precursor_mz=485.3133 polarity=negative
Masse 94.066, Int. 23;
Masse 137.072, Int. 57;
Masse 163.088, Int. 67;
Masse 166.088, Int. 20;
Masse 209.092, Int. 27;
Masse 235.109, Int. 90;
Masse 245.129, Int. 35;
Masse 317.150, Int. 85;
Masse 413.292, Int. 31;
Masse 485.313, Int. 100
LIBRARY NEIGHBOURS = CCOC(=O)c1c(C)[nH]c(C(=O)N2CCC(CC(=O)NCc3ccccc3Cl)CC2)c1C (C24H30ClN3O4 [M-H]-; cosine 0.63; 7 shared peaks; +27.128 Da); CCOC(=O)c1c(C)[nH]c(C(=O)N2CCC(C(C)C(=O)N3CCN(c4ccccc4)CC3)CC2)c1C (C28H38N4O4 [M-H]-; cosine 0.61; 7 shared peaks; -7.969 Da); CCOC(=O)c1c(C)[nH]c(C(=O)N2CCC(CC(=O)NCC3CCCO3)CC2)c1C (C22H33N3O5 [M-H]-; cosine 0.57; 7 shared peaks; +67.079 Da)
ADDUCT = [M-H]-
CANDIDATE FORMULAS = C27H42N4O4 (-0.1 ppm), C23H47FO9 (+0.3 ppm), C25H44F2N4OS (+0.4 ppm), C28H43FN4S (+2.7 ppm), C18H41F3N10S (+3.6 ppm); 44 CHNOPSFCl formulas within 5 ppm
FORMULA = C27H42N4O4
GROUPS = ester; amide; tertiary amine; piperidine; piperazine
SMILES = O=C(OCC)c1c(C)[nH]c(C(=O)N2CCC(CC(=O)N3CCN(C4CCCCC4)CC3)CC2)c1C
INSTRUMENT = Orbitrap ID-X
COLLISION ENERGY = NCE 20/60/75 merged
